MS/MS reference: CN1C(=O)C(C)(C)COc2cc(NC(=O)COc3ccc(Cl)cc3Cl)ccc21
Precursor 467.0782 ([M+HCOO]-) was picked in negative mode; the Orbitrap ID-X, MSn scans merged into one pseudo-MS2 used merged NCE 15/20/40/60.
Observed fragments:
{421.0719;26 [C20H19Cl2N2O4-] 307.0044;3 [C14H9Cl2N2O2-] 160.9563;100 [C6H3Cl2O-] 124.9800;10 [C6H2ClO-] 89.0033;2 [C6HO-]}
